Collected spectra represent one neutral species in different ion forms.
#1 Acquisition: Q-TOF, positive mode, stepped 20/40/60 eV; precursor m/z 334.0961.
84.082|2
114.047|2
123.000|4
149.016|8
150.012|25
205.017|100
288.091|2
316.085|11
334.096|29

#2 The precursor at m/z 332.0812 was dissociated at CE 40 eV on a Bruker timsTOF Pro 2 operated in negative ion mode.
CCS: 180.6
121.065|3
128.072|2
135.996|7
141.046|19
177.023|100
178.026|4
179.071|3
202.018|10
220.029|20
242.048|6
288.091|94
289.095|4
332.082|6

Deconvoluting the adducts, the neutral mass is 333.0888 from 334.0961 as [M+H]+, 333.0885 from 332.0812 as [M-H]-.
{"formula": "C16H16ClN3O3", "fragments": "from the [M+H]+ precursor, 316.085 C16H15ClN3O2+; 205.017 C10H6ClN2O+", "smiles": "O=C(O)C1CCCN(C(=O)c2cc(-c3ccccc3Cl)[nH]n2)C1"}
